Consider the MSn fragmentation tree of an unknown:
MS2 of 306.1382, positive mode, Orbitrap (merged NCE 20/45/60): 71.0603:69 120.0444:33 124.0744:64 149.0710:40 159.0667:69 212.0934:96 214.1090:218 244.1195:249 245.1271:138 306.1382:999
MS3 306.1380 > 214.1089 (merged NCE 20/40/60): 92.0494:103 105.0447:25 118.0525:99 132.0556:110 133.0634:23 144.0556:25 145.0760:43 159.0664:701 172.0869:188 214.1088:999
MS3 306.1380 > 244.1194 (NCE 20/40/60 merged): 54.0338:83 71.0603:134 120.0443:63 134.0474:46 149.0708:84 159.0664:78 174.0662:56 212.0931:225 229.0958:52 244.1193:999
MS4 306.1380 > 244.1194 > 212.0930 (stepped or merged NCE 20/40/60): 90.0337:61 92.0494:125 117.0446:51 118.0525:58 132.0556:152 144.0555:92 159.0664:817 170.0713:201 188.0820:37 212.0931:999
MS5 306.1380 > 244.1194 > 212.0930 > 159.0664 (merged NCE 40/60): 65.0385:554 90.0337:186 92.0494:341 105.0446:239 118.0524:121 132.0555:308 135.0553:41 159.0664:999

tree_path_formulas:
C14H20N5OS+ -(C3H8OS)-> C11H12N5+
C14H20N5OS+ -(C2H6S)-> C12H14N5O+ -(CH4O)-> C11H10N5+ -(C3H3N)-> C8H7N4+
Q: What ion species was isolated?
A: [M+H]+
Q: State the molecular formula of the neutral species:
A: C14H19N5OS
Q: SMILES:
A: CCSC(C)c1nc(N)nc(Nc2ccccc2OC)n1
